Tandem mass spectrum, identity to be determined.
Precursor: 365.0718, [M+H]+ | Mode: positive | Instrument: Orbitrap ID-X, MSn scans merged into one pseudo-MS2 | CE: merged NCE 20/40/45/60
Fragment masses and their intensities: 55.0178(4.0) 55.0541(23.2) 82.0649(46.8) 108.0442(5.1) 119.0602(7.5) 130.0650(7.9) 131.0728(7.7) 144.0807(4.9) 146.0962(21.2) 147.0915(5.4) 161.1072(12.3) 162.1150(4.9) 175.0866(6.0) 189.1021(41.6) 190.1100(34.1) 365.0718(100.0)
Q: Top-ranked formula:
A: C17H17ClN2O3S
Q: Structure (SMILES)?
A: O=C1CCCCN1c1ccc(NS(=O)(=O)c2ccccc2Cl)cc1
